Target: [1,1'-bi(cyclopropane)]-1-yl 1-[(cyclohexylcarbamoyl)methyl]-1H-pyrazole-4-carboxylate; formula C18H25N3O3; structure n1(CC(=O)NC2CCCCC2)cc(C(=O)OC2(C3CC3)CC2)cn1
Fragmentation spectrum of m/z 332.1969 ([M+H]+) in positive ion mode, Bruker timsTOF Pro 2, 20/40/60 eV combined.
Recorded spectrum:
79.055 / 0.25 (C6H7+)
125.035 / 1.00 (C5H5N2O2+)
152.046 / 0.25 (C6H6N3O2+)
170.057 / 0.63 (C6H8N3O3+)
234.124 / 0.48 (C12H16N3O2+)
250.119 / 0.32 (C12H16N3O3+)
252.135 / 0.38 (C12H18N3O3+)
332.197 / 0.89 (C18H26N3O3+)
CCS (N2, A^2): 195.3
